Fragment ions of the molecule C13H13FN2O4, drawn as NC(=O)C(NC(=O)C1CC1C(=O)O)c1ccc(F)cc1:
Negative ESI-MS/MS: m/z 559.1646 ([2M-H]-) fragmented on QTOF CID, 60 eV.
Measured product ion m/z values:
95.030 8
174.071 4
192.083 100
236.073 54
Collision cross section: 222.4
